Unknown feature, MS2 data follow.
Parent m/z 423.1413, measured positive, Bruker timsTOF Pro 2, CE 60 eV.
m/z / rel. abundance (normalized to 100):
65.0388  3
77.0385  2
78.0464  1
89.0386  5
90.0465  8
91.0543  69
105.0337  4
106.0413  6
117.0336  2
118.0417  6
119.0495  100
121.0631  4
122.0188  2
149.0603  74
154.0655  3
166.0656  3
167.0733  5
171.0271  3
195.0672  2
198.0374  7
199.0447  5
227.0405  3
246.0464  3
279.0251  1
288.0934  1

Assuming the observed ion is [M+H]+, M is 423.1413 - 1.0073 = 422.1340 Da.
219 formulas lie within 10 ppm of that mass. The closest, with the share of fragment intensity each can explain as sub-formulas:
C19H24FN4O2PS -0.3 ppm, 97%
C20H24ClFN4OS -0.7 ppm, 96%
C18H20F2N6O2S +0.9 ppm, 98%
C20H26N2O4S2 +1.5 ppm, 96%
C17H22ClF3N4O3 +1.8 ppm, 95%
Tied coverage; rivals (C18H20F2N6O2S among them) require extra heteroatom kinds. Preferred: C20H26N2O4S2, +1.5 ppm, RDBE 9.
Explaining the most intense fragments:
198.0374 C12H8NS+, loss of C8H19NO4S
149.0603 C9H9O2+, loss of C11H18N2O2S2
119.0495 C8H7O+, loss of C12H20N2O3S2
91.0543 C7H7+, loss of C13H20N2O4S2; benzyl/tropylium
90.0465 C7H6+, loss of C13H21N2O4S2
Interpreted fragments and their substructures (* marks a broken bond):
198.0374 *c1ccc(SCc2cccc(*)c2)nc1
149.0603 *Cc1cccc(C(=O)OC)c1
119.0495 *Cc1cccc(C(*)=O)c1
91.0543 *Cc1cccc(*)c1
Confirmed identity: methyl 3-[({5-[bis(propan-2-yl)sulfamoyl]pyridin-2-yl}sulfanyl)methyl]benzoate, C20H26N2O4S2, COC(=O)c1cccc(CSc2ccc(S(=O)(=O)N(C(C)C)C(C)C)cn2)c1
